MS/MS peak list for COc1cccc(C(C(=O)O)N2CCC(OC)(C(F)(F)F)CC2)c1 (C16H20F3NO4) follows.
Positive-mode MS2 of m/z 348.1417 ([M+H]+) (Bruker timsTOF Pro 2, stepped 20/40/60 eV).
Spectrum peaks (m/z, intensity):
77.039 7
94.042 14
109.065 44
123.045 2
132.063 5
137.061 10
150.053 3
152.069 9
165.055 38
184.095 14
302.137 10
348.142 100
CCS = 176.1
